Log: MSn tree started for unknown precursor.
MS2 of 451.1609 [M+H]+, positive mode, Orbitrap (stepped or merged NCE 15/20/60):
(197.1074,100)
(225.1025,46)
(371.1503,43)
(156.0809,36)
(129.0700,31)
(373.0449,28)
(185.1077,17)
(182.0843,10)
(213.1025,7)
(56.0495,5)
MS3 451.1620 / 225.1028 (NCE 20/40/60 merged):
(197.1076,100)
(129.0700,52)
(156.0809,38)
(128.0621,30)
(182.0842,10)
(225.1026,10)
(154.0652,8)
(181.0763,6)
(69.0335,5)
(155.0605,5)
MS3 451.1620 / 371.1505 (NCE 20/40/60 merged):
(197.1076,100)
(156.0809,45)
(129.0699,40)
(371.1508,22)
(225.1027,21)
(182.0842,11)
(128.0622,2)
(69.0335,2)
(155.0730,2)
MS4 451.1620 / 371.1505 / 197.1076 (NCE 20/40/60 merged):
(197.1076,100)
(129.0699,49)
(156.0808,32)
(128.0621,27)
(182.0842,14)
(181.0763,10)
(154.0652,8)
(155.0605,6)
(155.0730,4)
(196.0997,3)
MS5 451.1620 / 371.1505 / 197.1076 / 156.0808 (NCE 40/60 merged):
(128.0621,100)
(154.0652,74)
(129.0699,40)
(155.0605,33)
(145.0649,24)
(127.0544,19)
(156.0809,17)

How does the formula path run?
C23H23N4O6+, minus C9H10N2O5 gives C14H13N2O+
C23H23N4O6+, minus CH4O4 gives C22H19N4O2+, minus C9H6N2O2 gives C13H13N2+, minus C2H3N gives C11H10N+
Neutral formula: C23H22N4O6. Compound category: Benzodiazines. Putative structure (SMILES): CC1(C)C(=O)N2c3ccccc3C(O)(CC(C(=O)O)n3cnc4ccccc4c3=O)C2N1O.
